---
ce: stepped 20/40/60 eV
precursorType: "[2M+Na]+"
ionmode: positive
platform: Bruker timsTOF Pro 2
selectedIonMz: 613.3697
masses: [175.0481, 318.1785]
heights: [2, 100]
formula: C15H25N3O3
precursor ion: C30H50N6NaO6+
smiles: CC1(C)CC(NC(=O)NCc2nc(C)c(C)o2)C(C)(C)O1
name: 3-[(4,5-dimethyl-1,3-oxazol-2-yl)methyl]-1-(2,2,5,5-tetramethyloxolan-3-yl)urea
